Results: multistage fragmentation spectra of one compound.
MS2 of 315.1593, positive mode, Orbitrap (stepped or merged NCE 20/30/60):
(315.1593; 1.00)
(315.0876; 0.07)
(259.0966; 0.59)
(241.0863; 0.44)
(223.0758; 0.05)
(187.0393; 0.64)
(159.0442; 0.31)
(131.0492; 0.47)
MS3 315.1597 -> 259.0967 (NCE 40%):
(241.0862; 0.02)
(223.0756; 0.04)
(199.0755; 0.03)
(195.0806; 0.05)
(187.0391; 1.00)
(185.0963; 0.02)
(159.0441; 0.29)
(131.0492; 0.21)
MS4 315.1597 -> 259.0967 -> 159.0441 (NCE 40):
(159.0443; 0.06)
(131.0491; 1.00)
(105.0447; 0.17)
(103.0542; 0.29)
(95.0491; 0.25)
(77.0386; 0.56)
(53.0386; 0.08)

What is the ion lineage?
C19H23O4+ -(C4H8)-> C15H15O4+ -(C5H8O2)-> C10H7O2+
Q: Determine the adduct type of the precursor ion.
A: [M+H]+
Q: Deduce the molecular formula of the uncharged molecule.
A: C19H22O4
Q: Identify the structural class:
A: Furanocoumarins
Q: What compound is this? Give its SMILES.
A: CC(C)=CCc1c2c(cc3ccc(=O)oc13)CC(C(C)(C)O)O2
